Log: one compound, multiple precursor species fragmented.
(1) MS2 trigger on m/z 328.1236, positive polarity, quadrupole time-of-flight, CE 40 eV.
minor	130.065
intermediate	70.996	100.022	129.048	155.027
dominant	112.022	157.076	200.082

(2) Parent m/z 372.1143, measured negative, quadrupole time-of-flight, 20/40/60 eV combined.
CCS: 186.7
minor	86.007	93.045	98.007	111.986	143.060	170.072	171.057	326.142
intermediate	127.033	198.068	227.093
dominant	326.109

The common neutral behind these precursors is 327.1163 from 328.1236 as [M+H]+; 327.1161 from 372.1143 as [M+HCOO]-.
FORMULA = C16H17N5OS
FRAGMENTS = from the [M+H]+ precursor, 200.082 C11H10N3O+, 157.076 C10H9N2+, 129.048 C5H9N2S+, 112.022 C5H6NS+, 100.022 C4H6NS+
SMILES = Cc1ncc(CNC(=O)NCc2cccc(-n3cccn3)c2)s1
NAME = 3-[(2-methyl-1,3-thiazol-5-yl)methyl]-1-{[3-(1H-pyrazol-1-yl)phenyl]methyl}urea
